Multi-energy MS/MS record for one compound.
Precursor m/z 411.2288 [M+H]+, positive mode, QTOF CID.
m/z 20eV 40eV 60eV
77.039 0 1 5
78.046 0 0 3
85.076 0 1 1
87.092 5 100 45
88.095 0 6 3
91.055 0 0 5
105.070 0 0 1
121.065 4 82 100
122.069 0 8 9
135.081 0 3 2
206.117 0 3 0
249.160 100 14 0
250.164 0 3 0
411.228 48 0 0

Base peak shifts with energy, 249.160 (C14H21N2O2+) first, then 121.065 (C8H9O+) at the top of the ramp.
FORMULA: C24H30N2O4
SMILES: COc1ccc(CCC(=O)N2CCN(C(=O)CCc3ccc(OC)cc3)CC2)cc1
